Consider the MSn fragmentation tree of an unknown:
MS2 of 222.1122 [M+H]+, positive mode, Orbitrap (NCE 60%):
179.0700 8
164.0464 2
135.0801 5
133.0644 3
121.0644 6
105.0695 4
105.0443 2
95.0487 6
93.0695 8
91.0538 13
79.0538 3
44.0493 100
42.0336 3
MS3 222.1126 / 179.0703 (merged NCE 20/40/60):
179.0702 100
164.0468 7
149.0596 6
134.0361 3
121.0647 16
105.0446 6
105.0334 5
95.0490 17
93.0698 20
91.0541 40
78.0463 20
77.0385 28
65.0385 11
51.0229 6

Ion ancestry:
C12H16NO3+, minus C2H5N gives C10H11O3+
1. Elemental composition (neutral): C12H15NO3
2. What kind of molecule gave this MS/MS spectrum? Organoheterocyclic compounds / Tetrahydroisoquinolines
3. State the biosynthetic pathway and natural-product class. Alkaloids; Tyrosine alkaloids; Amarylidaceae alkaloids
4. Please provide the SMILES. C1Oc2cc3c(c(OC)c2O1)CN(C)CC3
5. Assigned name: Hydrocotarnine
6. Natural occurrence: Corydalis ophiocarpa, Corydalis ochotensis, Corydalis heterocarpa
